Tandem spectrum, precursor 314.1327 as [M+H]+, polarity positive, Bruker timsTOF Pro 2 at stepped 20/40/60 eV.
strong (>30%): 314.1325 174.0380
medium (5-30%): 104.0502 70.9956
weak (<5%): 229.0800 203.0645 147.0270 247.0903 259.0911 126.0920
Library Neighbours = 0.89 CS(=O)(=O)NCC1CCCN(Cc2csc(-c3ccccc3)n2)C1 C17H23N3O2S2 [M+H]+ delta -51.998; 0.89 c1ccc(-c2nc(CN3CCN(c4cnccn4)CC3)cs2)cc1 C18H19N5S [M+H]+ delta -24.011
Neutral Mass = 313.1249
Formula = C17H19N3OS
Smiles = O=C(NC1CN(Cc2csc(-c3ccccc3)n2)C1)C1CC1
